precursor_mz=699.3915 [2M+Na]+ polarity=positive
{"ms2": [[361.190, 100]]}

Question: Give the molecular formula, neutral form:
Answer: C18H27FN2O3
Question: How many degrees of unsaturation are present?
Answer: 6
Question: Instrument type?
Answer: Bruker timsTOF Pro 2
Question: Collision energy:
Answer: 40 eV
Question: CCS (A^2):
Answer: 256.4
